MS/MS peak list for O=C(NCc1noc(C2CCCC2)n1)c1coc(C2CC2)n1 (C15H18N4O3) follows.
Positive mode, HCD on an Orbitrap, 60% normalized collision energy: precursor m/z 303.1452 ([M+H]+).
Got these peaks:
53.0383[29];56.0128[4];69.0696[12];80.0491[19];96.0441[4];108.0441[4];136.0392[5];154.0497[100]
